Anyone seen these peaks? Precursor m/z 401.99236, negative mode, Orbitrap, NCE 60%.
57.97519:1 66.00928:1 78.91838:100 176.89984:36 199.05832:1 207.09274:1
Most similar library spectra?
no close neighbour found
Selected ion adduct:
[M-H]-
Neutral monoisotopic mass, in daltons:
402.9990
Which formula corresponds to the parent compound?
C17H14BrN3O2S
Enter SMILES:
O=C(O)CSc1nnc(Br)n1-c1ccc(C2CC2)c2ccccc12
Structure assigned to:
Lesinurad
